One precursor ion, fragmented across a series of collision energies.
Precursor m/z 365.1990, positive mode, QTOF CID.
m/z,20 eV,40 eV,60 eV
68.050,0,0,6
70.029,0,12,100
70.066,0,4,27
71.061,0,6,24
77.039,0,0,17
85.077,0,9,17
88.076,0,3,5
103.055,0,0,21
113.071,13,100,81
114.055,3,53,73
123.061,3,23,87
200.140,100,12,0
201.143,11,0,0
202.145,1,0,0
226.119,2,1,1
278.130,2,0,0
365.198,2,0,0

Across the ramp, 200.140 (C9H18N3O2+) is the base peak at the low end and 70.029 (C3H4NO+) at the high end.
Which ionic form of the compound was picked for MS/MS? [M+H]+. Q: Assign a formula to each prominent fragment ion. 200.140 C9H18N3O2+; 123.061 C8H8F+; 114.055 C5H8NO2+; 113.071 C5H9N2O+; 103.055 C8H7+; 85.077 C4H9N2+; 77.039 C6H5+; 71.061 C3H7N2+. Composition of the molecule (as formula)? C18H25FN4O3. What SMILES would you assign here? Cc1ccc(CNC(=O)N2CCN(C(=O)N3CCOCC3)CC2)cc1F.
